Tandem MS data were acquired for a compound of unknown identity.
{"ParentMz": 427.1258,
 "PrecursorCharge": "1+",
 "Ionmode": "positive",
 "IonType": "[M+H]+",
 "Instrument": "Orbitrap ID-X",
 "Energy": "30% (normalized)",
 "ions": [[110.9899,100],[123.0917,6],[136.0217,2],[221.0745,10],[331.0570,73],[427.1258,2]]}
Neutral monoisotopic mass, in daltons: 426.1184
Annotated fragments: 331.0570 C16H15N2O2S2+, 221.0745 C11H13N2OS+, 110.9899 C5H3OS+
The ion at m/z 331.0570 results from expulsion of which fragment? C5H8N2
Composition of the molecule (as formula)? C21H22N4O2S2
What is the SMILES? CCOc1cccc2sc(N(CCn3nc(C)cc3C)C(=O)c3cccs3)nc12
